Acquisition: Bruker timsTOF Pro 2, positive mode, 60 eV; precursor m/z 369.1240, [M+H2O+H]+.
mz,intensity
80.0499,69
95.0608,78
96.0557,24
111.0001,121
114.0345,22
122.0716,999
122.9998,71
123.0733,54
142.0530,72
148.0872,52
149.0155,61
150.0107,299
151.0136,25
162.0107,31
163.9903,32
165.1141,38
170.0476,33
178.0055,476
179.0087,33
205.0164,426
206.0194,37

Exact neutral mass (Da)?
350.1049
Determine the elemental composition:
C15H18N4O4S
Precursor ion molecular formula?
C15H21N4O5S+
Annotate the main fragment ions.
122.0716 C6H8N3+; 80.0499 C5H6N+
Q: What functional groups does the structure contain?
methoxy, sulfonamide, benzene ring, pyrrolidine
Putative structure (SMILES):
c1(C2CN(S(=O)(=O)c3ccc4c(c3)COC4)CC2OC)c[nH]nn1
Compound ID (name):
4-[(3S,4S)-1-(1,3-dihydro-2-benzofuran-5-sulfonyl)-4-methoxypyrrolidin-3-yl]-1H-1,2,3-triazole
